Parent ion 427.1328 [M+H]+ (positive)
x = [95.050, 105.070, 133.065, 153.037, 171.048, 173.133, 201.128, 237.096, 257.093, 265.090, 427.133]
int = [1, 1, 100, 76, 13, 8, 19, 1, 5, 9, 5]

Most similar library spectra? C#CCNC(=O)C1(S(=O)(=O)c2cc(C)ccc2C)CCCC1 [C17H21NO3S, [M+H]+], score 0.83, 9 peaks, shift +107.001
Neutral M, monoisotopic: 426.1249
Neutral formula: C22H22N2O5S
Identify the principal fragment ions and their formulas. 257.093 C14H13N2O3+; 171.048 C8H11O2S+; 153.037 C8H9OS+
Propose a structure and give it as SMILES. Cc1ccc(S(=O)(=O)C2(c3nc(-c4ccc5c(c4)OCO5)no3)CCCC2)cc1C
Instrument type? Bruker timsTOF Pro 2
Which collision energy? 20 eV
Collision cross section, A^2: 201.2
